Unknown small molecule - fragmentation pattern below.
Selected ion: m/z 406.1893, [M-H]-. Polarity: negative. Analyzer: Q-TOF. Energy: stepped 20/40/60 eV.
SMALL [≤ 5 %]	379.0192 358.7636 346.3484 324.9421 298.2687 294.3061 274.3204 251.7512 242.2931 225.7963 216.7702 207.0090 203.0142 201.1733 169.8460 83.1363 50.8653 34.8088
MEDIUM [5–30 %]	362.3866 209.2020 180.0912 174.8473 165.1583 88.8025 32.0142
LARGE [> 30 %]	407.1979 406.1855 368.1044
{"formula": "C22H25N5O3", "smiles": "O=C(c1cc2ccccc2[nH]1)N1CCCC(n2ncc(N3CCC(O)C3)cc2=O)C1"}
